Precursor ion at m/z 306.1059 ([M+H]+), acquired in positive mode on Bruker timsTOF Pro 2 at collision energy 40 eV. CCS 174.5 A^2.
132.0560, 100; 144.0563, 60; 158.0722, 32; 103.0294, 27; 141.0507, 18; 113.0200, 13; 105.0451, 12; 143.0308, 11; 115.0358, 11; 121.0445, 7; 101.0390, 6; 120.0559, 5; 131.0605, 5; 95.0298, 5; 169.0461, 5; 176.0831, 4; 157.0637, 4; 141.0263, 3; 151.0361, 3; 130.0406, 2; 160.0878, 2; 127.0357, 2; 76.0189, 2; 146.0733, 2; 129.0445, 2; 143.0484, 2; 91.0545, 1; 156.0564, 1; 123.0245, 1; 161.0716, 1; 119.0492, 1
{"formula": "C15H13F2N3O2", "fragments": "141.0507 C8H7F2+; 132.0560 C7H6N3+; 103.0294 C6H3N2+", "smiles": "N#Cc1ccc(NCC(O)COc2ccc(F)c(F)c2)nc1"}
